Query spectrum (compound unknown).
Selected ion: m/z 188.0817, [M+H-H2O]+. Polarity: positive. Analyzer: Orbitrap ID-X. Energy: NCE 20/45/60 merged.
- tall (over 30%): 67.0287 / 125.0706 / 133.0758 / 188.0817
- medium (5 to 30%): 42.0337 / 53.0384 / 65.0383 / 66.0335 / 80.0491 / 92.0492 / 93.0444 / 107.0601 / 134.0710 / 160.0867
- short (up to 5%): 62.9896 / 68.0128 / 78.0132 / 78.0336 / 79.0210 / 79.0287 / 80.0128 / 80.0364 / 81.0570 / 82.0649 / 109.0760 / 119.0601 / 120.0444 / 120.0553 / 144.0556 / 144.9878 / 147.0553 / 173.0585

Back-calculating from [M+H-H2O]+, 188.0817 + 17.0033 yields a neutral mass of 205.0850 Da.
Entry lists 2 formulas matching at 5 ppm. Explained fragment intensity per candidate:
C10H11N3O2 -0.7 ppm, 97%
Highest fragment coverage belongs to C10H11N3O2, which deviates by -0.7 ppm and has RDBE 7.
Explained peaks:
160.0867 C9H10N3+, loss of carbon monoxide (CO)
134.0710 C7H8N3+, loss of C3H2O
Give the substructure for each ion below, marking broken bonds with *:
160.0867 *c1c(C)nn2c(C)cc(C)nc12
It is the C10H11N3O2 compound drawn as Cc1nn2c(C)cc(C)nc2c1C(=O)O.
